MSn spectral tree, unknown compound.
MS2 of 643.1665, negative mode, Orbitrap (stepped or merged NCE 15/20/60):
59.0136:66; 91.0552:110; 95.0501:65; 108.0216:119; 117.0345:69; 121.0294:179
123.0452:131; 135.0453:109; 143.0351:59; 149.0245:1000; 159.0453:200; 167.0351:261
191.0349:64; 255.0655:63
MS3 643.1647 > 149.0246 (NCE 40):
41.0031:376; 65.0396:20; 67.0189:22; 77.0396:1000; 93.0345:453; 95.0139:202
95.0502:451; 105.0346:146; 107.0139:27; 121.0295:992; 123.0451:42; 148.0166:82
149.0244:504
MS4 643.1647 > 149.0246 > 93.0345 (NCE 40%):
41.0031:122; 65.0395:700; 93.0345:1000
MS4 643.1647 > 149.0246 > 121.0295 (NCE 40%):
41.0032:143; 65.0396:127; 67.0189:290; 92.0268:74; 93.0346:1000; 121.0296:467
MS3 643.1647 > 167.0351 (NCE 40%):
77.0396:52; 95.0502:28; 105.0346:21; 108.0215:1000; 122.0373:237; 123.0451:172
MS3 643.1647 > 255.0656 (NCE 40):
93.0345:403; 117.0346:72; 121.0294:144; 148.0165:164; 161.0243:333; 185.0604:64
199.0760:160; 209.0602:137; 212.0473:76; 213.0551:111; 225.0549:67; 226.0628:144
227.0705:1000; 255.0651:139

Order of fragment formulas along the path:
C31H31O15- -(C23H26O12)-> C8H5O3- -(C2O2)-> C6H5O-
C31H31O15- -(C23H26O12)-> C8H5O3- -(CO)-> C7H5O2-
C31H31O15- -(C23H24O11)-> C8H7O4-
C31H31O15- -(C16H20O11)-> C15H11O4-
Ionized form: [M+HCOO]-
Neutral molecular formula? C30H30O13
What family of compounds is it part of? Lipids and lipid-like molecules > Saccharolipids
Tentative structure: O=C1C=CC(O)(CC(=O)OCC2OC(OC(=O)CC3(O)C=CC(=O)C=C3)C(OC(=O)Cc3ccccc3)C(O)C2O)C=C1
Name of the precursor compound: Jacaglabroside b
Organism(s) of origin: Jacaranda glabra
